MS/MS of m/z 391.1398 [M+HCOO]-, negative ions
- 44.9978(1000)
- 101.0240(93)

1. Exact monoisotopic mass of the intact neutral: 346.1416
2. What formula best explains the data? C19H22O6
3. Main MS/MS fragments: 101.0240 C4H5O3-, 44.9978 CHO2-
4. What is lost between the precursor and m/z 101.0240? C16H18O5
5. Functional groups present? ester; lactone; alcohol
6. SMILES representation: C=C(CO)C(=O)OC1CC(=C)C2CC(O)C(=C)C2C2OC(=O)C(=C)C12
7. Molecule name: Cynaropicrin
8. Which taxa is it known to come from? Centaurea solstitialis, Psephellus bellus, Saussurea salicifolia, Centaurea macrocephala and others
9. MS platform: Orbitrap ID-X
10. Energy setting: NCE 20%
